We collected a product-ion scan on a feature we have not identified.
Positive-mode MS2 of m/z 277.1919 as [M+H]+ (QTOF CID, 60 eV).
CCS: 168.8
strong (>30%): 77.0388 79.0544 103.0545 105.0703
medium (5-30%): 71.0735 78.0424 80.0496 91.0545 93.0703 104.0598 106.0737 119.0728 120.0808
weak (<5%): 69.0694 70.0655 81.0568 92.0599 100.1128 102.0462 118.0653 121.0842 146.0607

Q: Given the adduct [M+H]+, what is the neutral mass? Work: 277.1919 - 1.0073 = 276.1846 Da.
Filtering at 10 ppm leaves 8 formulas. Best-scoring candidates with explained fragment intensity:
C9H24N8S +0.6 ppm, 23%
C16H24N2O2 +3.1 ppm, 97%
C9H21FN8O +8.6 ppm, 28%
Fragment-based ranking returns C16H24N2O2; error = +3.1 ppm, RDBE = 6.
Fragment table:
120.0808 C8H10N+, loss of C8H15NO2
119.0728 C8H9N+, loss of C8H16NO2
105.0703 C8H9+, loss of C8H16N2O2
103.0545 C8H7+, loss of C8H18N2O2
91.0545 C7H7+, loss of C9H18N2O2; benzyl/tropylium
80.0496 C5H6N+, loss of C11H19NO2
79.0544 C6H7+, loss of C10H18N2O2
77.0388 C6H5+, loss of C10H20N2O2; phenyl
71.0735 C4H9N+, loss of C12H16NO2
Fragmentation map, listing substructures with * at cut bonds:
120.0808 *Cc1cccc(CN*)c1
119.0728 *Cc1cccc(CN*)c1
105.0703 *Cc1cccc(C*)c1
103.0545 *Cc1cccc(C*)c1
Identification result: 3-(1-cyclopropylethyl)-1-{[3-(methoxymethyl)phenyl]methyl}-3-methylurea (C16H24N2O2) with SMILES COCc1cccc(CNC(=O)N(C)C(C)C2CC2)c1.
